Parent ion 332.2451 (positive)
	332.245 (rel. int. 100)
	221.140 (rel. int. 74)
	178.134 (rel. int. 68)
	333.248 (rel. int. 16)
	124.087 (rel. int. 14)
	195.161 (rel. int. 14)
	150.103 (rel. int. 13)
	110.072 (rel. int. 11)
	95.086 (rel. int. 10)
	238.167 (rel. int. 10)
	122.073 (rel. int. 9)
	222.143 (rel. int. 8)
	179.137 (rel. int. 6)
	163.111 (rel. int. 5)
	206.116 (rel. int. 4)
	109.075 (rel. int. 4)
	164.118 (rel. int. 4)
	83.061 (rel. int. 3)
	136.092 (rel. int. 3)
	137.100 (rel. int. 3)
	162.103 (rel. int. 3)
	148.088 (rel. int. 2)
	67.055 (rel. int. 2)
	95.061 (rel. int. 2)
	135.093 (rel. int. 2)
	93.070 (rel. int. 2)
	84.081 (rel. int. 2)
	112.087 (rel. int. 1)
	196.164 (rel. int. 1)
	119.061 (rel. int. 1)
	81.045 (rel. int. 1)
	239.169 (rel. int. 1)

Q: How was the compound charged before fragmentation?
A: [M+H]+
Q: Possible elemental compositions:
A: C15H30FN5O2 (-1.6 ppm), C18H29N5O (+1.9 ppm), C16H34N3O2P (-3.1 ppm), C18H37NS2 (+3.3 ppm), C17H33NO5 (+5.9 ppm); 9 CHNOPSFCl formulas within 10 ppm
Q: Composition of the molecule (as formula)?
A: C18H29N5O
Q: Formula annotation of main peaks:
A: 221.140 C11H17N4O+; 178.134 C10H16N3+; 124.087 C6H10N3+
Q: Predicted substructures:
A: urea, piperidine, pyrazole
Q: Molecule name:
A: 1-[(cyclohex-1-en-1-yl)methyl]-3-[1-(1,3-dimethyl-1H-pyrazol-5-yl)piperidin-3-yl]urea
Q: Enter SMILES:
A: Cc1cc(N2CCCC(NC(=O)NCC3=CCCCC3)C2)n(C)n1
Q: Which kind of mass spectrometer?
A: Bruker timsTOF Pro 2
Q: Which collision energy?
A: 20/40/60 eV combined
Q: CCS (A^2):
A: 187.0
